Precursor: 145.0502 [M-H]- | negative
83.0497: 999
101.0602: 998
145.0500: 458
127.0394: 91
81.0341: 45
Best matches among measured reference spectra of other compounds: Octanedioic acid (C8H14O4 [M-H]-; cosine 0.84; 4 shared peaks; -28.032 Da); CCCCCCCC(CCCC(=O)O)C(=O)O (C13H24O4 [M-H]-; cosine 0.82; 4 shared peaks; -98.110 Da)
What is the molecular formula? C6H10O4
Determine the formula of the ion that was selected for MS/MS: C6H9O4-
Fragmentation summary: 127.0394 C6H7O3-; 101.0602 C5H9O2-; 83.0497 C5H7O-; 81.0341 C5H5O-
State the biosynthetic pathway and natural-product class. Fatty acids; Fatty Acids and Conjugates
Resolved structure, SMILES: O=C(O)CCCCC(=O)O
Best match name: adipic acid
Which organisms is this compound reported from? Homo sapiens, Arabidopsis thaliana
Instrument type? Orbitrap ID-X
Collision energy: NCE 20%
